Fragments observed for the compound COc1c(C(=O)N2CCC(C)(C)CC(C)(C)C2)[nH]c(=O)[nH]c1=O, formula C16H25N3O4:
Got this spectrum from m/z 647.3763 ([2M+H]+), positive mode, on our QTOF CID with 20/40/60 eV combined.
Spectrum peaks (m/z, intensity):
156.176 (4), 198.051 (5), 324.192 (100)
CCS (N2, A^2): 253.3
